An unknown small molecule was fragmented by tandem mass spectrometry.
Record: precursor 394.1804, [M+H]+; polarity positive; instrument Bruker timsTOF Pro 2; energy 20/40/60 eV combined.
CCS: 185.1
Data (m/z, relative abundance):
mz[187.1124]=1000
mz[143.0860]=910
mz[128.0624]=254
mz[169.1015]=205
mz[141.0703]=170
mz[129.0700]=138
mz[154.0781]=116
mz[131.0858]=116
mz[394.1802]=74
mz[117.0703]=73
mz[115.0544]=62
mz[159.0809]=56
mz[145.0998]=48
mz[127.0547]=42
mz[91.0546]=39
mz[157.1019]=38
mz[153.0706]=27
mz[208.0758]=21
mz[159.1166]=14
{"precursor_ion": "C19H28N3O4S+", "formula": "C19H27N3O4S", "smiles": "c1cccc2c1CC1(CCOCC1)C2NC(=O)C1CCN(S(N)(=O)=O)CC1"}
